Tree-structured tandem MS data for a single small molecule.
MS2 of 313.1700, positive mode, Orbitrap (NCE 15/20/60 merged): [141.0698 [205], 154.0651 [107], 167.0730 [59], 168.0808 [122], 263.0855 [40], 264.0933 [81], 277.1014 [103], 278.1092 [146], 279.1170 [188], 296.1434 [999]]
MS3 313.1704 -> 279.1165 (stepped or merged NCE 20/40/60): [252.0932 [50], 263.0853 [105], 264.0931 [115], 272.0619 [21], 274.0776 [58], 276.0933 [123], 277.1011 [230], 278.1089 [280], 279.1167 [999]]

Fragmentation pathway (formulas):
C22H21N2+ -(H6N2)-> C22H15+
Q: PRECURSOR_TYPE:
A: [M+H]+
Q: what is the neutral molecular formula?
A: C22H20N2
Q: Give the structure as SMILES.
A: NC(c1cccc2ccccc12)C(N)c1cccc2ccccc12
Q: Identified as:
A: (1R,2R)-1,2-Di(naphthalen-1-yl)ethane-1,2-diamine
